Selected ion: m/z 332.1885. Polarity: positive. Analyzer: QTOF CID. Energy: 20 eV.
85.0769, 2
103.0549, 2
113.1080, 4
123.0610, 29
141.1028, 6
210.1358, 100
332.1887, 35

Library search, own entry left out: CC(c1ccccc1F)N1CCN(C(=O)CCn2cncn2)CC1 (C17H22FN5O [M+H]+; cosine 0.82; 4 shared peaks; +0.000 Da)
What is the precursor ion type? [M+H]+
Formulas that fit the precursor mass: C17H22FN5O (+1.2 ppm), C20H21N5 (+4.6 ppm), C12H25N7O2S (+6.6 ppm), C10H27FN5O4P (+8.3 ppm); 26 CHNOPSFCl formulas within 10 ppm
MolecularFormula: C17H22FN5O
Groups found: amide; tertiary amine; benzene ring; piperazine; aryl fluoride
Propose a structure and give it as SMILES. n1(C(C)C(=O)N2CCN(C(C)c3cccc(F)c3)CC2)cncn1
